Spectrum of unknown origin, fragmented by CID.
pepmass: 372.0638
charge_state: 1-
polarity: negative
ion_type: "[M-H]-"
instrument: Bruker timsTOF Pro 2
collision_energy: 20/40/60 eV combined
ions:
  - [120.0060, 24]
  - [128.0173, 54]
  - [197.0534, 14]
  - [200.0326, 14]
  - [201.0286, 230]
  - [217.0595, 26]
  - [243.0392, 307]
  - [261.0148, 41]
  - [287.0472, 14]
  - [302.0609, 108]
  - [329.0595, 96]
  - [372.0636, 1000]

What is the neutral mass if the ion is [M-H]-? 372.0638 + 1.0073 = 373.0711 Da.
formula_candidates=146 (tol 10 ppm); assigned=C15H14F3N3O3S; error=+0.7 ppm; rdbe=9
Observed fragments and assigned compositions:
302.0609 C14H12N3O3S-, loss of CHF3
243.0392 C10H6F3N2O2-, loss of C5H7NOS
201.0286 C8H4F3N2O-, loss of C7H9NO2S
128.0173 C5H6NOS-, loss of C10H7F3N2O2
Structure: COCc1nc(C(=O)Nc2ccc(NC(C)=O)cc2C(F)(F)F)cs1 (C15H14F3N3O3S).
Alternative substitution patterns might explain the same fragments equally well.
